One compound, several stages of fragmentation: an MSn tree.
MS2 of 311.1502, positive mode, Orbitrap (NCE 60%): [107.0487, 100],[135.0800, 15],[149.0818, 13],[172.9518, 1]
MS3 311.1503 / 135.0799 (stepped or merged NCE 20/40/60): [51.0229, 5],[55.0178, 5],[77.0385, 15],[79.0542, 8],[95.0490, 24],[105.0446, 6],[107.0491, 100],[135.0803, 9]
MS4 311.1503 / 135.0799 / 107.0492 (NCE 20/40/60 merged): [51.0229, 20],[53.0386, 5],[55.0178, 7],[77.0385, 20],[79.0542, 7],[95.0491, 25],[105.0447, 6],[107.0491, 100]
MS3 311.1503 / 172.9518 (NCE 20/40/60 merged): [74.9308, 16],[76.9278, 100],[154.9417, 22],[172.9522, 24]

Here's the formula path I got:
C17H19N4O2+, minus C8H8N4O gives C9H11O+, minus C2H4 gives C7H7O+
adduct	[M+H]+
formula	C17H18N4O2
smiles	c1cc(CC(=O)Nc2cccn3nc(C)nc23)ccc1OCC
name	2-(4-ETHOXYPHENYL)-N-{2-METHYL-[1,2,4]TRIAZOLO[1,5-A]PYRIDIN-8-YL}ACETAMIDE
